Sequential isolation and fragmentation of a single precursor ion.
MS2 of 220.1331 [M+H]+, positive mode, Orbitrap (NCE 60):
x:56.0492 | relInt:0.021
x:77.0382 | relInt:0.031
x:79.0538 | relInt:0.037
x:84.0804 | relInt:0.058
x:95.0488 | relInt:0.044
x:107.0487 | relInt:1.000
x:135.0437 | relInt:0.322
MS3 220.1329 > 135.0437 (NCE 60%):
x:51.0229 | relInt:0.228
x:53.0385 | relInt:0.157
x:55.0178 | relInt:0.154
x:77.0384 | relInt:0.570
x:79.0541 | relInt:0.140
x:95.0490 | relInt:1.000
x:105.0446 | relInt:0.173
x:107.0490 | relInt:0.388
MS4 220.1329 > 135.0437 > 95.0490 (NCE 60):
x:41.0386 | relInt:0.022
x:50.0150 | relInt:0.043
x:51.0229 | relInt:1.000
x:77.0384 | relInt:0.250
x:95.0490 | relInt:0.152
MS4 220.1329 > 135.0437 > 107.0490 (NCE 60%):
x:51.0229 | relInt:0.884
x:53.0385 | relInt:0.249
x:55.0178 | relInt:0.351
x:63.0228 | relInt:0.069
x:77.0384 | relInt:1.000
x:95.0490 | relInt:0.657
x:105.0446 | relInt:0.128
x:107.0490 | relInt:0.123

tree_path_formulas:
C13H18NO2+ -(C5H11N)-> C8H7O2+ -(C2O)-> C6H7O+
C13H18NO2+ -(C5H11N)-> C8H7O2+ -(CO)-> C7H7O+
From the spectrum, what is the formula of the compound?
C13H17NO2
Substance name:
4-(piperidin-1-ylmethyl)benzoic acid
SMILES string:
O=C(O)c1ccc(CN2CCCCC2)cc1
